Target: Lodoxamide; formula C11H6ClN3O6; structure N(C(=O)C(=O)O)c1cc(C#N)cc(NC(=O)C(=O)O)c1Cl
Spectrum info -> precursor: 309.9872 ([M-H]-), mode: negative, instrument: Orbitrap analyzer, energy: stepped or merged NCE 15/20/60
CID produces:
mass_to_charge: 129.0330; y: 0.07 | mass_to_charge: 130.0408; y: 0.28 | mass_to_charge: 166.0175; y: 1.00 | mass_to_charge: 238.0018; y: 0.16
